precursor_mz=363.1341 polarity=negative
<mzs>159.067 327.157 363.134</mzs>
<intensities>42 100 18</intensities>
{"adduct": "[M+Cl]-", "formula": "C16H20N6O2", "neutral_losses": "ClH (hydrogen chloride) to 327.157", "groups": "lactam; urea; pyridine; pyrazole", "smiles": "c1cnccc1-n1cc(NC(=O)NCCC2CC(=O)N(C)C2)cn1", "instrument": "Orbitrap ID-X", "collision_energy": "20% (normalized)"}
